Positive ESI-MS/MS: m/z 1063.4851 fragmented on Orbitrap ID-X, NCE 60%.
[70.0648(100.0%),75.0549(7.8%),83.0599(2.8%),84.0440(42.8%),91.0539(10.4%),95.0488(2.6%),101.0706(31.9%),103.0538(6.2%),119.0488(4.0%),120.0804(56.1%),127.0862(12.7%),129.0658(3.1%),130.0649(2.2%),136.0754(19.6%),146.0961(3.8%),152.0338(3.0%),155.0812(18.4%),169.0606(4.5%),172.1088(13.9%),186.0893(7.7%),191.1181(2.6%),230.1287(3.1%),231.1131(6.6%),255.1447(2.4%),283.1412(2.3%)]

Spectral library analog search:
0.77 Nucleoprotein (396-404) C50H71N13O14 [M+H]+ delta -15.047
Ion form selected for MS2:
[M+H]+
Monoisotopic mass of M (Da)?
1062.4811
Which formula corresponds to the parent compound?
C54H66N10O13
What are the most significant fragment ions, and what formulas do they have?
136.0754 C8H10NO+, 120.0804 C8H10N+, 70.0648 C4H8N+
What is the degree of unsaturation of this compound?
27
Molecular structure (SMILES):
CC(NC(=O)C(Cc1ccccc1)NC(=O)C(CCC(N)=O)NC(=O)CNC(=O)C1CCCN1C(=O)C(Cc1ccccc1)NC(=O)C(N)Cc1ccc(O)cc1)C(=O)NC(Cc1ccccc1)C(=O)NC(CO)C(=O)O
What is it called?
chemerin C-terminal peptide
